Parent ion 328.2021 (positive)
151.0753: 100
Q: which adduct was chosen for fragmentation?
[M+H]+
exact_mass_neutral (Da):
327.1947
Give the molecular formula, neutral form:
C19H25N3O2
Assign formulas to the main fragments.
151.0753 C9H11O2+
Unsaturation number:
9
Output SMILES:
COc1ccc(CN2CCN(Cc3ccncc3)CC2)c(OC)c1
MS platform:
Orbitrap ID-X
CE:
NCE 20%
